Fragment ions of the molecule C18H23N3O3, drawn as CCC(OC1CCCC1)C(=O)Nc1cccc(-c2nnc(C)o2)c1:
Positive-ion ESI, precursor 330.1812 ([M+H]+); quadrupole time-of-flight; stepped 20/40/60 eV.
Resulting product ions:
strong (>30%): m/z 262.120 [C13H16N3O3+]
medium (5-30%): m/z 244.109 [C13H14N3O2+]	216.114 [C12H14N3O+]	202.062 [C10H8N3O2+]	176.083 [C9H10N3O+]	174.067 [C9H8N3O+]	160.072	159.056 [C9H7N2O+]
weak (<5%): m/z 206.082	188.072 [C11H10NO2+]	120.045 [C7H6NO+]	118.061	118.029 [C7H4NO+]	117.058	92.050 [C6H6N+]	90.034 [C6H4N+]
CCS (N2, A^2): 189.8
